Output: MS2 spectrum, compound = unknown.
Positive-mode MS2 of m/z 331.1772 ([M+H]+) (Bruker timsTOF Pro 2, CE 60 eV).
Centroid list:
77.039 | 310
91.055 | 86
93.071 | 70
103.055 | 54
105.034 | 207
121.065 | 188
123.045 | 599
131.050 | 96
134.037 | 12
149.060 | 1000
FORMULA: C17H22N4O3
SMILES: COC1CC(c2nc(C)n[nH]2)N(Cc2ccc3c(c2)OCCO3)C1
